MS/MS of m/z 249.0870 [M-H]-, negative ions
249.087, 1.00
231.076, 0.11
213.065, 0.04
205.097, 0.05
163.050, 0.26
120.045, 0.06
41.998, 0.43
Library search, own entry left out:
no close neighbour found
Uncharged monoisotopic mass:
250.0954
From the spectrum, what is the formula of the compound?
C12H14N2O4
Calculate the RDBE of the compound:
7
2D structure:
NC(=O)c1cccc(C(=O)NCCCC(=O)O)c1
Instrument:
Orbitrap ID-X
CE:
NCE 20/30/60 merged
